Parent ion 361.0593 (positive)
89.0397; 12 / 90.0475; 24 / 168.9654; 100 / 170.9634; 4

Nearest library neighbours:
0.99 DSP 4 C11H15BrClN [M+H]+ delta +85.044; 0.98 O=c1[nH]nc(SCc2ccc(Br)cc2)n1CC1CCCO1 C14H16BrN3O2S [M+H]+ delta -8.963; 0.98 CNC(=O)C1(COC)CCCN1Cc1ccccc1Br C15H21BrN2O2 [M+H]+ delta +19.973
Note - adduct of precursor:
[M+H]+
Neutral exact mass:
360.0507
Chemical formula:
C14H21BrN2O2S
Label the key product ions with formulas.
168.9654 C7H6Br+, 90.0475 C7H6+, 89.0397 C7H5+
What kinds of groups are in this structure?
primary amine, sulfonamide, benzene ring, piperidine, aryl bromide
Give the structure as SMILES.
CC(N)C1CCCN(S(=O)(=O)Cc2ccc(Br)cc2)C1
Which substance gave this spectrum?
1-{1-[(4-bromophenyl)methanesulfonyl]piperidin-3-yl}ethan-1-amine
Which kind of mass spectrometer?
Bruker timsTOF Pro 2
Energy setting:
60 eV
CCS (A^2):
176.6
